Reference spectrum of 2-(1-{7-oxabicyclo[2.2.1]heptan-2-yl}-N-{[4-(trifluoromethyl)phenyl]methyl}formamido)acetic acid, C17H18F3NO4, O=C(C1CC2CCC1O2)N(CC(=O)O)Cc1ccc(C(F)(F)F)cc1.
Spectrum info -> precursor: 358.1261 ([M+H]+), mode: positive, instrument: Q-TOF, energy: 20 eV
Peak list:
{79.055, 14} C6H7+;{81.034, 11} C5H5O+;{81.070, 2} C6H9+;{97.066, 27} C6H9O+;{125.060, 56};{159.042, 8} C8H6F3+;{188.069, 11} C9H9F3N+;{234.074, 100} C10H11F3NO2+;{340.116, 4} C17H17F3NO3+;{358.127, 81} C17H19F3NO4+
Ion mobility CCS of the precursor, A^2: 178.3
